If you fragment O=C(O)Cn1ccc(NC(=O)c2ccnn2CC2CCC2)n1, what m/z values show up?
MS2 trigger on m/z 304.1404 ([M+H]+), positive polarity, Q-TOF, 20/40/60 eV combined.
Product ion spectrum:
strong (>30%): 95.025 [C4H3N2O+] 96.057 [C4H6N3+] 142.062 [C5H8N3O2+] 218.068 [C9H8N5O2+] 236.079 [C9H10N5O3+]
medium (5-30%): 122.036 [C5H4N3O+] 286.130 [C14H16N5O2+] 304.141 [C14H18N5O3+]
weak (<5%): 81.045 [C4H5N2+] 137.108 [C8H13N2+] 190.062 190.073 [C8H8N5O+]
Collision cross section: 166.0
